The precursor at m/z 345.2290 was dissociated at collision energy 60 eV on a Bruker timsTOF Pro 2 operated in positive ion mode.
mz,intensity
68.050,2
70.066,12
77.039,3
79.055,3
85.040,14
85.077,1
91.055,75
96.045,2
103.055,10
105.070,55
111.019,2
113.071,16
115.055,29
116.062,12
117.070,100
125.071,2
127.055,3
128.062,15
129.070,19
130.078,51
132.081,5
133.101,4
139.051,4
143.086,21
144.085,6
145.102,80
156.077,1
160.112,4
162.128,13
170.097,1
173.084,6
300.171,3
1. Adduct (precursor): [M+H]+
2. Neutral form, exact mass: 344.2212
3. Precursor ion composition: C19H29N4O2+
4. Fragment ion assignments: 145.102 C11H13+; 143.086 C11H11+; 130.078 C10H10+; 129.070 C10H9+; 117.070 C9H9+; 115.055 C9H7+; 105.070 C8H9+; 91.055 C7H7+
5. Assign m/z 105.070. C8H9+
6. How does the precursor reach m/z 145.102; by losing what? C8H16N4O2
7. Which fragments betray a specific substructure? 91.055 = benzyl/tropylium
8. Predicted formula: C19H28N4O2
9. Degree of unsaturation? 8
10. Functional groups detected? urea; benzene ring; pyrrolidine
11. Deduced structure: CCNC(=O)N1CCC(NC(=O)N2Cc3ccccc3C(C)(C)C2)C1
